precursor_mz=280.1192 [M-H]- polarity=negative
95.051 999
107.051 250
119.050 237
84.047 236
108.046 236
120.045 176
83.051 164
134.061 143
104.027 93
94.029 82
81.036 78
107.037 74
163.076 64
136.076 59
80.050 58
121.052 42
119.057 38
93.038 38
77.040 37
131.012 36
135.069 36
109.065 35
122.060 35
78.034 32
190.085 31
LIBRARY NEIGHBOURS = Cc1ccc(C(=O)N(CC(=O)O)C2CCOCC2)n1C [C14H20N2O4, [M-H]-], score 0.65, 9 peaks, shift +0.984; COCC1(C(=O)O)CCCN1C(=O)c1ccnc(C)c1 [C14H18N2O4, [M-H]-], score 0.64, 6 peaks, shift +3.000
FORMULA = C14H19NO5
RDBE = 6
GROUPS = carboxylic acid; amide; methoxy; furan
SMILES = C(C)c1ccc(C(COC)NC(=O)C2CC2C(=O)O)o1
INSTRUMENT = Bruker timsTOF Pro 2
COLLISION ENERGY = 60 eV
CCS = 171.3
